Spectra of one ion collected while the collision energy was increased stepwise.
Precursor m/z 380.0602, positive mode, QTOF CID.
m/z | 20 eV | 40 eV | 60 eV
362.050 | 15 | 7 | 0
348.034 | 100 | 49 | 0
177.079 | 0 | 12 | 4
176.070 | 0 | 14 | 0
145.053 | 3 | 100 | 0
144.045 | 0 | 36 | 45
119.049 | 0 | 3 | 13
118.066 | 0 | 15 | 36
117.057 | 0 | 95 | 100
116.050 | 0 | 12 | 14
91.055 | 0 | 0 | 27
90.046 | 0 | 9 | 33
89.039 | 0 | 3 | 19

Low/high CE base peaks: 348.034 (C16H11FNO5S+) / 117.057 (C8H7N+).
adduct: [M+H]+
formula: C17H14FNO6S
smiles: COC(=O)c1ccc2c(c1)CCN2S(=O)(=O)c1cc(C(=O)O)ccc1F
